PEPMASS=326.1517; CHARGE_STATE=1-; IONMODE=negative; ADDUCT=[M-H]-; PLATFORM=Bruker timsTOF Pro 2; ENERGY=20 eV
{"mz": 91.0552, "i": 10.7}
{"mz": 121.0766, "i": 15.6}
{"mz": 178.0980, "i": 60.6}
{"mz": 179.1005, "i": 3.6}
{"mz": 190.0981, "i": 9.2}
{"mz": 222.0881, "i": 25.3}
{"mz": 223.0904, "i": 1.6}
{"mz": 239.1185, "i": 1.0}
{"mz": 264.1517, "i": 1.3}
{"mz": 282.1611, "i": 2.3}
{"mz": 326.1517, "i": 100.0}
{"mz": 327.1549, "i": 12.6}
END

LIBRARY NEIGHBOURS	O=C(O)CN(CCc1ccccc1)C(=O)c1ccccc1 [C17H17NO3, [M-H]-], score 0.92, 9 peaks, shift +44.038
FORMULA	C18H21N3O3
SMILES	O=C(O)CN(CCc1ccccc1)C(=O)c1cnc2n1CCCC2
